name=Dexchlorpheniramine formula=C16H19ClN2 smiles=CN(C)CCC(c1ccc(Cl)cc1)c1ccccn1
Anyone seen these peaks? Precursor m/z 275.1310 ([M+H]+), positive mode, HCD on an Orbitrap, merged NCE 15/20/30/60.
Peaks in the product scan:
+++ (>30%): m/z 167.0730 230.0736
++ (5-30%): m/z 118.0651 125.0152 201.0340 202.0419
+ (<5%): m/z 91.0542 117.0573 180.0809 194.0964 275.1309
